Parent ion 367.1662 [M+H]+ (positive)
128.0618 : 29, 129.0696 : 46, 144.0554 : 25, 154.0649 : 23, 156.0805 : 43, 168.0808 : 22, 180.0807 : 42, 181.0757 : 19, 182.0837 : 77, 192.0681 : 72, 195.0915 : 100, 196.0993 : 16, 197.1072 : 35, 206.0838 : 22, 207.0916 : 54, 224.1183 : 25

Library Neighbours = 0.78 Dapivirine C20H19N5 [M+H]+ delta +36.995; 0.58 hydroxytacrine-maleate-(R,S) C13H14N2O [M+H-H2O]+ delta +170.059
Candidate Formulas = C22H18N6 (-1.0 ppm), C11H20F2N8O4 (+3.7 ppm), C9H22F4N8OS (+4.3 ppm); 42 CHNOPSFCl formulas within 5 ppm
Formula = C22H18N6
Precursor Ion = C22H19N6+
Fragments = 207.0916 C14H11N2+; 182.0837 C12H10N2+; 129.0696 C10H9+
Groups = aniline nitrogen; nitrile; benzene ring; pyrimidine
Smiles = Cc1cc(C=CC#N)cc(C)c1Nc1ccnc(Nc2ccc(C#N)cc2)n1
Name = Rilpivirine
Instrument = Orbitrap ID-X
Collision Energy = NCE 60
